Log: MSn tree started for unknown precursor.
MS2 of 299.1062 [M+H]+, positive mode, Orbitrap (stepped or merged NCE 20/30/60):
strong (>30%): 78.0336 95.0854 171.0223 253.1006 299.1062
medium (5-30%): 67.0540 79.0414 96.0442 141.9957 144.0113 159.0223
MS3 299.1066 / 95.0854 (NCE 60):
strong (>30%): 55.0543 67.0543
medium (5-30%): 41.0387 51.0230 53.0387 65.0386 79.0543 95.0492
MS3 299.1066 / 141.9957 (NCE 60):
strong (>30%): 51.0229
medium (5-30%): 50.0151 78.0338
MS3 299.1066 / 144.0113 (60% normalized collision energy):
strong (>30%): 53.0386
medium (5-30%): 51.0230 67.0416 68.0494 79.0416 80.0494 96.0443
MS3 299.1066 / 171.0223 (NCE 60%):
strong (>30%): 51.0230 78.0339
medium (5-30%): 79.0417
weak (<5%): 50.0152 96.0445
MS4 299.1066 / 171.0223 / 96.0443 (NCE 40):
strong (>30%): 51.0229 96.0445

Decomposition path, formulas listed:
C13H19N2O4S+, minus C6H8N2O4S gives C7H11+
C13H19N2O4S+, minus C8H15NO2 gives C5H4NO2S+
C13H19N2O4S+, minus C8H13NO2 gives C5H6NO2S+
C13H19N2O4S+, minus C7H12O2 gives C6H7N2O2S+
formula: C13H18N2O4S
smiles: O=C(O)C1CCC(CNS(=O)(=O)c2cccnc2)CC1
name: (1r,4r)-4-[(pyridine-3-sulfonamido)methyl]cyclohexane-1-carboxylic acid
